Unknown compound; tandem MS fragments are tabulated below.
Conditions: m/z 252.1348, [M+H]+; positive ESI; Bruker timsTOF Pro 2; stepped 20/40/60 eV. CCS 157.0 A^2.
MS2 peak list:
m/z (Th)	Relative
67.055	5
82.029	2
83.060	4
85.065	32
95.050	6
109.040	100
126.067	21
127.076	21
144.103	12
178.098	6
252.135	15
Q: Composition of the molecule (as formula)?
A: C12H17N3O3
Q: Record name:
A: methyl 3-cyclopropyl-3-[(5-methyl-1H-pyrazol-4-yl)formamido]propanoate
Q: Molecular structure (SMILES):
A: COC(=O)CC(NC(=O)c1cn[nH]c1C)C1CC1
